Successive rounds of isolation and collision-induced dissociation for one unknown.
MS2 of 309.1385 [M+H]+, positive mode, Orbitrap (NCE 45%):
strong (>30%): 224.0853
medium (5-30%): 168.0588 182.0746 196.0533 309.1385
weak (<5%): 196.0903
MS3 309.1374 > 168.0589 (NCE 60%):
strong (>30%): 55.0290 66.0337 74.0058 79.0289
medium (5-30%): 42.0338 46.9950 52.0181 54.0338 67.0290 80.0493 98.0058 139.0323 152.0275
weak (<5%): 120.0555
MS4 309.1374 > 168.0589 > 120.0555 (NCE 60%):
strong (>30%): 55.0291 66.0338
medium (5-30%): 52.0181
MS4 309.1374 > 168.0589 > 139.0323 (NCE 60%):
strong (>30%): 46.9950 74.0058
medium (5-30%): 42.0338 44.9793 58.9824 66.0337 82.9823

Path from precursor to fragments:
C14H21N4O2S+ -(C7H11NO2)-> C7H10N3S+ -(CH4S)-> C6H6N3+
C14H21N4O2S+ -(C7H11NO2)-> C7H10N3S+ -(CH3N)-> C6H7N2S+
Question: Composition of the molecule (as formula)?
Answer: C14H20N4O2S
Question: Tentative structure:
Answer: CSc1nc(C)cc(N2CCOC(C(=O)NC3CC3)C2)n1
